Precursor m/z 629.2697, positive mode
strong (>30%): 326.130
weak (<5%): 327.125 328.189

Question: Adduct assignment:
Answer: [2M+Na]+
Question: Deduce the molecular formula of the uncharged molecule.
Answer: C16H21N3OS
Question: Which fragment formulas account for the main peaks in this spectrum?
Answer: 326.130 C16H21N3NaOS+
Question: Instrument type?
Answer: Bruker timsTOF Pro 2
Question: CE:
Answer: 20 eV
Question: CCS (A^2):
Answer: 257.3
